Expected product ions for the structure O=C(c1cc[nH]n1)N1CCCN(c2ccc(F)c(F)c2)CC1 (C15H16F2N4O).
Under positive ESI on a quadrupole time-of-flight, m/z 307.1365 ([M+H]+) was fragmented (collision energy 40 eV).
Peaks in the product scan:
95.0246 100 C4H3N2O+
142.0469 7 C7H6F2N+
124.0511 7 C5H6N3O+
168.0630 7 C9H8F2N+
138.0669 5 C6H8N3O+
152.0826 4 C7H10N3O+
94.0406 4
170.0784 4 C9H10F2N+
153.0391 3 C8H5F2N+
150.0673 2 C7H8N3O+
213.1203 2 C11H15F2N2+
148.0568 2
156.0630 2 C8H8F2N+
